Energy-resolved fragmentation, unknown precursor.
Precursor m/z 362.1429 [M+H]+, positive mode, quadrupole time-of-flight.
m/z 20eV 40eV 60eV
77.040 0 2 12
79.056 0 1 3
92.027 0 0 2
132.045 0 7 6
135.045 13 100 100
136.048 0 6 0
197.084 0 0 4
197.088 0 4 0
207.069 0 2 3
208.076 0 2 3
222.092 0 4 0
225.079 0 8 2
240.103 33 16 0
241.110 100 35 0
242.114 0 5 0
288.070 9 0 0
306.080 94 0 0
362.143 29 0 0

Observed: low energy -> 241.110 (C15H15NO2+) base peak; high energy -> 135.045 (C8H7O2+) base peak.
{"formula": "C19H23NO4S", "smiles": "C(C)(C)(C)S(=O)(=O)Cc1cccc(NC(=O)c2ccccc2OC)c1"}
